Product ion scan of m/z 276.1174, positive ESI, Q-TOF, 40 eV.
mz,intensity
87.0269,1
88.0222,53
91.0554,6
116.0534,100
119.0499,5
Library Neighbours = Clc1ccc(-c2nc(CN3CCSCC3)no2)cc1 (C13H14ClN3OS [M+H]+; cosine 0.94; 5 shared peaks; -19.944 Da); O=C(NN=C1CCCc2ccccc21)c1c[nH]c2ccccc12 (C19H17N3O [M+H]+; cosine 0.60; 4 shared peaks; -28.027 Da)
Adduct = [M+H]+
Candidate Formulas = C11H18FN3O2S (-0.9 ppm), C6H19ClFN7S (+2.2 ppm), C11H15F6N (-2.7 ppm), C14H17N3OS (+3.2 ppm); 25 CHNOPSFCl formulas within 10 ppm
Formula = C14H17N3OS
Fragments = 116.0534 C5H10NS+, 91.0554 C7H7+, 88.0222 C3H6NS+
Rdbe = 8
Smiles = Cc1cccc(-c2nc(CN3CCSCC3)no2)c1
Name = 4-{[5-(3-methylphenyl)-1,2,4-oxadiazol-3-yl]methyl}thiomorpholine
